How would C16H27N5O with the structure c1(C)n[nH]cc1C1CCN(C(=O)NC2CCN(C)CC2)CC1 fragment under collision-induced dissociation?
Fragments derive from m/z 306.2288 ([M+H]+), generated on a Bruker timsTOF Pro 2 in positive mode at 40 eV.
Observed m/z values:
strong (>30%): 98.0975 141.1028 164.0824
medium (5-30%): 84.0817 95.0613 96.0820 121.0767 135.0924 149.1083 166.1343 192.1137
weak (<5%): 107.0615
Ion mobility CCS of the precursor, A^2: 182.3
